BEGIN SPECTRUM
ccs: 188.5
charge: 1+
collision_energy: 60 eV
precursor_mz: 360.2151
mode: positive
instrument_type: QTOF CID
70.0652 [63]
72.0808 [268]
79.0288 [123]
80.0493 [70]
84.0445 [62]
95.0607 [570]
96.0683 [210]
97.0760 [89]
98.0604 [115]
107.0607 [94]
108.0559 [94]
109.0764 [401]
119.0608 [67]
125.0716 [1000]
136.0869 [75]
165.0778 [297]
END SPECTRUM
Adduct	[M+H]+
Formula	C17H25N7O2
Fragments	125.0716 C6H9N2O+, 109.0764 C6H9N2+, 95.0607 C5H7N2+
Groups	amide; tertiary amine; morpholine; pyrazole
Smiles	CCN1CCOC(CNc2ccc(C(=O)NC)nn2)C1c1cnn(C)c1
